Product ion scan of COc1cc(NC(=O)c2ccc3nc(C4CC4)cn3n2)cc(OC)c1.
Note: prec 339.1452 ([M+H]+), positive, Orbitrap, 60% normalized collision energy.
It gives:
55.054:11 67.041:20 77.038:9[C6H5+] 79.054:12[C6H7+] 80.049:11 82.065:48 92.025:7 94.041:8 95.049:24[C6H7O+] 105.044:13 109.064:14[C7H9O+] 122.036:100 125.059:54[C7H9O2+] 132.055:77[C7H6N3+] 135.055:12 137.059:10[C8H9O2+] 153.018:7 155.070:76 160.086:70[C9H10N3+] 180.065:20[C9H10NO3+]
